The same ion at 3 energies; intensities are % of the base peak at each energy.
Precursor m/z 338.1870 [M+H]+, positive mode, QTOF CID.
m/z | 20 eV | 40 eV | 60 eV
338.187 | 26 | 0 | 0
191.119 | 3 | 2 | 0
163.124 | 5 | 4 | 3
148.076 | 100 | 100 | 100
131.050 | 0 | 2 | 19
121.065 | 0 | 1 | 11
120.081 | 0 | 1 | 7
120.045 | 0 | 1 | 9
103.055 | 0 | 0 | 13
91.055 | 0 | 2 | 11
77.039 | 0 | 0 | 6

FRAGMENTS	148.076 C9H10NO+, 131.050 C9H7O+, 121.065 C8H9O+, 103.055 C8H7+, 91.055 C7H7+
FORMULA	C20H23N3O2
SMILES	O=C(C1NCCOc2ccccc21)N1CCC(c2ccncc2)CC1
NAME	5-[4-(pyridin-4-yl)piperidine-1-carbonyl]-2,3,4,5-tetrahydro-1,4-benzoxazepine
